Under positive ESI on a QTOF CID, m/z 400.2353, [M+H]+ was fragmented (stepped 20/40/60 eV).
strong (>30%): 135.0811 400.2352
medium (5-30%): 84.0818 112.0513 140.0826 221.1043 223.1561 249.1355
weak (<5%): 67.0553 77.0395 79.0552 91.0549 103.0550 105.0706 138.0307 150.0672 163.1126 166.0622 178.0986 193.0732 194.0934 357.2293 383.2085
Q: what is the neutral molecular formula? C21H29N5O3
Resolved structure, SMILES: C1CC(Nc2cc(OCC)ncn2)CCN1C(=O)NCc1cc(C)cc(OC)c1
